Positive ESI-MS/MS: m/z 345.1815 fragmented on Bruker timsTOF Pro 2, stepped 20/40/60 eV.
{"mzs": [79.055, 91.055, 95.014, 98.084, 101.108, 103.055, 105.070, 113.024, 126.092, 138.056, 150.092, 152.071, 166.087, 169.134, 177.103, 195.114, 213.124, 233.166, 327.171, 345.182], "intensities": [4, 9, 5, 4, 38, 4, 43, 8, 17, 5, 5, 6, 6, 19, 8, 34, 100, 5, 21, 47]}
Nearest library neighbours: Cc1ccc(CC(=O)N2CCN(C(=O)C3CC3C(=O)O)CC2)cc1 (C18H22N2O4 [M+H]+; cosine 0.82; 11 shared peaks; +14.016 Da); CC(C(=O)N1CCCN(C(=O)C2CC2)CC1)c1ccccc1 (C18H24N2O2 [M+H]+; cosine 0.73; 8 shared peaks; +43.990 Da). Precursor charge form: [M+H]+. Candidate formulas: C19H30ClFS (+0.4 ppm), C19H24N2O4 (+1.8 ppm), C13H29ClN2O6 (+8.2 ppm); 52 CHNOPSFCl formulas within 10 ppm. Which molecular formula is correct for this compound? C19H24N2O4. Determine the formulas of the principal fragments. 327.171 C19H23N2O3+; 213.124 C10H17N2O3+; 195.114 C10H15N2O2+; 169.134 C9H17N2O+; 126.092 C7H12NO+; 105.070 C8H9+; 101.108 C5H13N2+; 91.055 C7H7+. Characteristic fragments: 91.055 = benzyl/tropylium. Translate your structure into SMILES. O=C(CCc1ccccc1)N1CCCN(C(=O)C2(C(=O)O)CC2)CC1.
